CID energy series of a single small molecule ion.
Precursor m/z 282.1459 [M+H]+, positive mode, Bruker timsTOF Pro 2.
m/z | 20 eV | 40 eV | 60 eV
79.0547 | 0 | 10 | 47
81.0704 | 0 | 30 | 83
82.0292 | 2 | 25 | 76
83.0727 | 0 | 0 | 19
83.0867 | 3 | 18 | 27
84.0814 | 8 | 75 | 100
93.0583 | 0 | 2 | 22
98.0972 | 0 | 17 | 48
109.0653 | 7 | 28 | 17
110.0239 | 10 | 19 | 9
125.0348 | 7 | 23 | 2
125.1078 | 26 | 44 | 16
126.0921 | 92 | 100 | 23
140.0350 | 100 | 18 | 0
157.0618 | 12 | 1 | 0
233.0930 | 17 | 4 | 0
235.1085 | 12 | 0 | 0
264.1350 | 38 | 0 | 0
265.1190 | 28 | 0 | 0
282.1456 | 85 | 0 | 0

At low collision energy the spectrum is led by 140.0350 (C6H6NO3+); at high energy, 84.0814 (C5H10N+) takes over.
Q: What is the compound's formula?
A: C13H19N3O4
Q: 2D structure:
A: COCc1nocc1C(=O)NC1CCC(=O)NC1(C)C
